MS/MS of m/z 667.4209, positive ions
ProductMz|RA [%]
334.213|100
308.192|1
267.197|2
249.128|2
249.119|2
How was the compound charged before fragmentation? [2M+H]+. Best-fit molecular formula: C18H27N3O3. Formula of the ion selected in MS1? C36H55N6O6+. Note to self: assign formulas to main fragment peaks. 334.213 C18H28N3O3+. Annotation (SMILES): O=C(c1coc(C2CCOCC2)n1)N1CCC(N2CCCCC2)C1. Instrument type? Bruker timsTOF Pro 2. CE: 40 eV. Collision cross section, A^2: 257.8.
